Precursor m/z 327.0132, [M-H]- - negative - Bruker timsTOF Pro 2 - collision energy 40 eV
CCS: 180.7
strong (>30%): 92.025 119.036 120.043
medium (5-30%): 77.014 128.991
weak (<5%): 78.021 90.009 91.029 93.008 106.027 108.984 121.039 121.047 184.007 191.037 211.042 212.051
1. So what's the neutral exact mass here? 328.0197
2. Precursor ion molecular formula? C12H9ClFN4O2S-
3. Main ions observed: 128.991 C6H3ClF-, 119.036 C5H3N4-, 92.025 C4H2N3-, 90.009 C4N3-, 77.014 C4HN2-
4. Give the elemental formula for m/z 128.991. C6H3ClF-
5. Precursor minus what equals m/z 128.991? C6H6N4O2S
6. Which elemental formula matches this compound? C12H10ClFN4O2S
7. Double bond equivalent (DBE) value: 9
8. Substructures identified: aniline nitrogen; nitrile; sulfonamide; benzene ring; pyrazole; aryl fluoride; aryl chloride
9. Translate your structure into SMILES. Cn1cc(C#N)c(NS(=O)(=O)Cc2ccc(Cl)c(F)c2)n1
10. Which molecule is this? 1-(4-chloro-3-fluorophenyl)-N-(4-cyano-1-methyl-1H-pyrazol-3-yl)methanesulfonamide
